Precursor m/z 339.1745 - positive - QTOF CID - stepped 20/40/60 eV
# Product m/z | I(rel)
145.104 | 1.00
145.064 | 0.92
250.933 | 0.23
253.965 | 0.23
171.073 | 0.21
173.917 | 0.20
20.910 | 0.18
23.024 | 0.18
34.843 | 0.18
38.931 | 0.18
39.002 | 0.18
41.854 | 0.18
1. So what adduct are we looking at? [M+H]+
2. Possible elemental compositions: C25H22O (+0.5 ppm), C12H21F3N6O2 (-1.7 ppm), C17H26N2O3S (+2.4 ppm), C12H27ClN6OS (+4.9 ppm); 43 CHNOPSFCl formulas within 10 ppm
3. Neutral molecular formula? C17H26N2O3S
4. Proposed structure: CCS(=O)(=O)CC(C)NC(=O)N1CCC(c2ccccc2)CC1
